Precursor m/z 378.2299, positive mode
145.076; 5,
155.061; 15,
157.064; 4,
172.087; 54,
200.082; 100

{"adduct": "[M+H]+", "neutral_mass": "377.2216", "formula": "C22H27N5O", "precursor_ion": "C22H28N5O+", "fragments": "200.082 C11H10N3O+; 172.087 C10H10N3+; 155.061 C10H7N2+", "groups": "amide, tertiary amine, aniline nitrogen, benzene ring, pyrazole", "smiles": "CCN(CC)Cc1ccc(NC(=O)c2cccc(Nc3cnn(C)c3)c2)cc1", "instrument": "Bruker timsTOF Pro 2", "collision_energy": "40 eV", "ccs": "189.3"}
